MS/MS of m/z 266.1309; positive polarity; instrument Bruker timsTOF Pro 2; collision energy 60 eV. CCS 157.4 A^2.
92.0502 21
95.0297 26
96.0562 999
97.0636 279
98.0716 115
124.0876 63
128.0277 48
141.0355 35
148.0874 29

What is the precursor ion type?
[M+H]+
Anyone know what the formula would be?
C13H16FN3O2
Annotated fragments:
141.0355 C7H6FO2+, 98.0716 C4H8N3+
Which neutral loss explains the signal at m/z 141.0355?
C6H11N3
SMILES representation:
CC(C)Oc1cc(F)ccc1OCc1ncnn1C
